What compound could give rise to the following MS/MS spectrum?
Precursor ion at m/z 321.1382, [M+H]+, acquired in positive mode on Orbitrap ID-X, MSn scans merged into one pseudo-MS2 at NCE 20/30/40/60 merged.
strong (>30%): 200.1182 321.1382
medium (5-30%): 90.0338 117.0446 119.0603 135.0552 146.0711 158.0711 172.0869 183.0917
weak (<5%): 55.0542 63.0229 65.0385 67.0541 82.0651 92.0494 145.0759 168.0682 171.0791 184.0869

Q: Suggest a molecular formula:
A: C15H20N4O2S
Q: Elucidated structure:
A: Cc1ccc(C#N)c(N2CCCC(NS(=O)(=O)C3CC3)C2)n1
Q: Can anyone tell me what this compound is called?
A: N-[1-(3-cyano-6-methylpyridin-2-yl)piperidin-3-yl]cyclopropanesulfonamide
